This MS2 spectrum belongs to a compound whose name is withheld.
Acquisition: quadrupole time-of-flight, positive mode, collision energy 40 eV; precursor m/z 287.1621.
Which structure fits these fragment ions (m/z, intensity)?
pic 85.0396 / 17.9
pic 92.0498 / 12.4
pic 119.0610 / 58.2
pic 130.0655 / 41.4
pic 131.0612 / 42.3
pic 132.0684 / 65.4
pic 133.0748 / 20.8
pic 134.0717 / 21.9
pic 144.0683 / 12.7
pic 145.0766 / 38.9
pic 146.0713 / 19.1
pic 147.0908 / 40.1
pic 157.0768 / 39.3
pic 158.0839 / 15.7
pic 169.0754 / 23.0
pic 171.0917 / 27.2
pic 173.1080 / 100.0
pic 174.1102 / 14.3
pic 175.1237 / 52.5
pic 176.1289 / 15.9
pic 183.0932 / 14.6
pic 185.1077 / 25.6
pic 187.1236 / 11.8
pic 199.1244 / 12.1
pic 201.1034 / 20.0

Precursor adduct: [M+H]+
State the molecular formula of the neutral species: C14H18N6O
Deduced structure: O=C(Cn1cnnn1)Nc1ccccc1N1CCCCC1
